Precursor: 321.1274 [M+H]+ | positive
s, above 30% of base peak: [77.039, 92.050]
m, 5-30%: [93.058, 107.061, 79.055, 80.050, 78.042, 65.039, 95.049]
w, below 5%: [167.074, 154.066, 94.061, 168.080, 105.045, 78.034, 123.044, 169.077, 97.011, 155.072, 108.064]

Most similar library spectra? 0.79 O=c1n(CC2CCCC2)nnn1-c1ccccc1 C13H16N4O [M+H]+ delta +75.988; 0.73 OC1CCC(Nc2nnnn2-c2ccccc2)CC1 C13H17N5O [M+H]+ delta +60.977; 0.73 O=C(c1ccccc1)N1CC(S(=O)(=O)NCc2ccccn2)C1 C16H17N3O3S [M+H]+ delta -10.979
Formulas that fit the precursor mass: C14H14F2N6O (+1.3 ppm), C16H20N2O3S (+2.1 ppm), C14H22FO5P (+3.9 ppm), C17H13FN6 (+4.8 ppm); 55 CHNOPSFCl formulas within 10 ppm
State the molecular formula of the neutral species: C16H20N2O3S
Main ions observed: 107.061 C6H7N2+; 93.058 C6H7N+; 92.050 C6H6N+; 79.055 C6H7+; 77.039 C6H5+
Hallmark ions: 77.039 = phenyl
Structure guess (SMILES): COc1ccccc1S(=O)(=O)N(Cc1ccccn1)C(C)C
Instrument: Bruker timsTOF Pro 2
Energy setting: 60 eV
CCS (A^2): 168.3
